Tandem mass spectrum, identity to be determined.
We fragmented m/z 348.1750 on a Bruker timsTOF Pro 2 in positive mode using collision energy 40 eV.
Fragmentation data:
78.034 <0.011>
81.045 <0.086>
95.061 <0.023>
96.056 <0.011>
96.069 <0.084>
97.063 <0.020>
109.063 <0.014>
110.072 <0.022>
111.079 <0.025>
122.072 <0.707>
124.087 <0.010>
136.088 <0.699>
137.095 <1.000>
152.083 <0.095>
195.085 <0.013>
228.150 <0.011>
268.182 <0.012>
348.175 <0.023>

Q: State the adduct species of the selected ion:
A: [M+H]+
Q: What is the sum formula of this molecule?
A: C18H25N3O2S
Q: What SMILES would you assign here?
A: S(=O)(=O)(Cc1nnc(C2CC2)n1C)c1cc(C(C)(C)C)ccc1C
